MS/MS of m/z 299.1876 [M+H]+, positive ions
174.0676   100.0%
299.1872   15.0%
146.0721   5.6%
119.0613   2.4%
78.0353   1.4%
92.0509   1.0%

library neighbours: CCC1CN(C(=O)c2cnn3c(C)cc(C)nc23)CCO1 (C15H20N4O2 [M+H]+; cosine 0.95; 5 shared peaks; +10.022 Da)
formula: C17H22N4O
smiles: Cc1cc(C)n2ncc(C(=O)N3CCC4(CCC4)CC3)c2n1
instrument: Bruker timsTOF Pro 2
collision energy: stepped 20/40/60 eV
ccs: 171.6
